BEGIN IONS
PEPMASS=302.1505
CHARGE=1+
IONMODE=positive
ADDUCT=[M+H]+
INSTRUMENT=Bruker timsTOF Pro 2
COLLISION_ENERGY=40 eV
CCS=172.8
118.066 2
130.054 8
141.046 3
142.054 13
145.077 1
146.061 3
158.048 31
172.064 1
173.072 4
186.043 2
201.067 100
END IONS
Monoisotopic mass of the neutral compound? 301.1426
Assign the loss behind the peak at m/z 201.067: C5H11NO
Molecular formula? C16H19N3O3
Functional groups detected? amide; methoxy; benzene ring; morpholine; pyrazole
Q: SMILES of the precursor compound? COc1ccc(-n2ccc(C(=O)N3CCOCC3C)n2)cc1
